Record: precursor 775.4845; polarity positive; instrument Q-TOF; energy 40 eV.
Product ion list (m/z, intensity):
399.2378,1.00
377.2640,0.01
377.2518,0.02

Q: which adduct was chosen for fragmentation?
[2M+Na]+
State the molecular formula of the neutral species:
C20H32N4O3
Can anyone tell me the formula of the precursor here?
C40H64N8NaO6+
